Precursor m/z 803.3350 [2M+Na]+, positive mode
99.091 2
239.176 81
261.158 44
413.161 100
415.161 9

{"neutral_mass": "390.1726", "formula": "C19H26N4O3S", "smiles": "O=C(C(O)C1CCCCC1)N1CCN(Cc2nc(-c3cccs3)no2)CC1", "name": "2-cyclohexyl-2-hydroxy-1-(4-{[3-(thiophen-2-yl)-1,2,4-oxadiazol-5-yl]methyl}piperazin-1-yl)ethan-1-one", "instrument": "Bruker timsTOF Pro 2", "collision_energy": "60 eV", "ccs": "271.4"}
